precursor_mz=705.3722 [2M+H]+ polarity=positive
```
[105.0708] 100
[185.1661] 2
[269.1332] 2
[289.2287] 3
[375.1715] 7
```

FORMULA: C18H28N2O3S
GROUPS: amide; sulfonamide; benzene ring; piperidine
SMILES: Cc1ccccc1CS(=O)(=O)NC1CCN(C(=O)CC(C)C)CC1
INSTRUMENT: Bruker timsTOF Pro 2
COLLISION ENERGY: 60 eV
CCS: 254.6
